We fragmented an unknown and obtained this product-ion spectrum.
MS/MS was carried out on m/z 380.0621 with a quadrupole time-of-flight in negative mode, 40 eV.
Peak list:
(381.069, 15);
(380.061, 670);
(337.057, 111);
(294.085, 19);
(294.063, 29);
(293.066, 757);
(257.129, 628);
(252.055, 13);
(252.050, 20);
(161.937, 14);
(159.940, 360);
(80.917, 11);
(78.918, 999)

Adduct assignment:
[M-H]-
Composition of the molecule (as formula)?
C16H20BrN3O3
Library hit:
N-(adamantan-1-yl)-2-(5-bromo-2,4-dioxo-1,2,3,4-tetrahydropyrimidin-1-yl)acetamide
Suggested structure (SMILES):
O=C(Cn1cc(Br)c(=O)[nH]c1=O)NC12CC3CC(CC(C3)C1)C2
